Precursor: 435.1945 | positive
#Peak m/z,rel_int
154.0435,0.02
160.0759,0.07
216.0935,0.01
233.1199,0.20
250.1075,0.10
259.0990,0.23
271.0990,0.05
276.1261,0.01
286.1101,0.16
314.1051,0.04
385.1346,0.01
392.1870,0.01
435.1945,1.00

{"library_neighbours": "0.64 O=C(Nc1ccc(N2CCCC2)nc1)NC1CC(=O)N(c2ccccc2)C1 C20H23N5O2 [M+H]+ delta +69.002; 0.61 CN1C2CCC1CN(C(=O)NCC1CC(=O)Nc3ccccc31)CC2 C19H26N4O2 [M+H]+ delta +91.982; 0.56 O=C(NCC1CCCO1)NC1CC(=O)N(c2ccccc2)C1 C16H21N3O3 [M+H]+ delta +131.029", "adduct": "[M+H]+", "formula": "C23H23FN6O2", "class": "Triazoles", "smiles": "c1cc(CC)ccc1NC(=O)Cn1nc2cc(C)nc(Nc3ccc(F)c(C)c3)n2c1=O", "instrument": "Orbitrap ID-X", "collision_energy": "NCE 20%"}
